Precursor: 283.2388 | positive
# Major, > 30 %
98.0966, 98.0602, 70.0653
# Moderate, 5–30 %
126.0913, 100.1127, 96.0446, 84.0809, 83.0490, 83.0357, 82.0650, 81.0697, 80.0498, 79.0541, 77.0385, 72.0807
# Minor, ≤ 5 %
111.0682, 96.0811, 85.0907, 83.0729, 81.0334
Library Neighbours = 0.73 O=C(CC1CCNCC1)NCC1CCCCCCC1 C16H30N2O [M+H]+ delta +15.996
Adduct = [M+H]+
Formula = C16H30N2O2
Precursor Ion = C16H31N2O2+
Fragments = 126.0913 C7H12NO+, 100.1127 C6H14N+, 98.0966 C6H12N+, 98.0602 C5H8NO+, 84.0809 C5H10N+, 81.0697 C6H9+, 80.0498 C5H6N+, 70.0653 C4H8N+
Smiles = C(C)(C)(C)C1OCCC1CNC(=O)N(CC)CC(=C)C
Instrument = Bruker timsTOF Pro 2
Collision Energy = 60 eV
Ccs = 168.6
